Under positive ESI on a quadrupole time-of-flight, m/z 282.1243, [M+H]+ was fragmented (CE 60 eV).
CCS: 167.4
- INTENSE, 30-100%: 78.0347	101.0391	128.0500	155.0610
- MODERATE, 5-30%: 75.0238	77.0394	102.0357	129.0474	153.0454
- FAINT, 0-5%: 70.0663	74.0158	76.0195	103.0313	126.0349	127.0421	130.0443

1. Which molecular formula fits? C16H15N3O2
2. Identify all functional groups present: imide; nitrile; pyridine
3. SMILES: CC1(C)CC(=O)N(Cc2cn3ccccc3c2C#N)C1=O
